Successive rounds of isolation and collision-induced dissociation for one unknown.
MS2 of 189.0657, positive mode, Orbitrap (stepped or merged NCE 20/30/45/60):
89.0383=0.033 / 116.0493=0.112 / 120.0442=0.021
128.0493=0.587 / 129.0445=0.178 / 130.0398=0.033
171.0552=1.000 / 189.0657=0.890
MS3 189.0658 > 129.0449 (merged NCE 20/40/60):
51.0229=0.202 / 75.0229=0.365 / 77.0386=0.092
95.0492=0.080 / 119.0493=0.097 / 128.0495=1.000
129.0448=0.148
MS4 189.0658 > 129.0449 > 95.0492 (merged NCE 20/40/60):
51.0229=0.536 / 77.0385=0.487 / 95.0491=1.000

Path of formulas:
C10H9N2O2+ -(C2H4O2)-> C8H5N2+
- By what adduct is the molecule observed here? [M+H]+
- MolecularFormula: C10H8N2O2
- Candidate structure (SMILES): Nc1c(C(=O)O)cnc2ccccc12
